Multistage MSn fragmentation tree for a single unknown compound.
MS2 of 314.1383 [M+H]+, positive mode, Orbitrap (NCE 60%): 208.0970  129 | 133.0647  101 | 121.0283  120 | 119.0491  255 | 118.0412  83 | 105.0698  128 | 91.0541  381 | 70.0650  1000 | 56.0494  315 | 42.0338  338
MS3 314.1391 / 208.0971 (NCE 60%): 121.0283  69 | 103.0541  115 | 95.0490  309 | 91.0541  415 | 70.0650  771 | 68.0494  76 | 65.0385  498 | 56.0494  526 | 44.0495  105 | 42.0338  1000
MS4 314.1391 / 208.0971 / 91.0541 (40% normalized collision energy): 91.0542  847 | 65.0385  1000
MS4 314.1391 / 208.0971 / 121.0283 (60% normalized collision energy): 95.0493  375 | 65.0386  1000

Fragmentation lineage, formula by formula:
C18H20NO4+, minus C7H6O gives C11H14NO3+, minus C4H7NO3 gives C7H7+
C18H20NO4+, minus C7H6O gives C11H14NO3+, minus C4H9NO gives C7H5O2+
1. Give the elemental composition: C18H19NO4
2. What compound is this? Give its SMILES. c1ccc2c(c1)OCCN(CCOc1cccc(C(=O)O)c1)C2
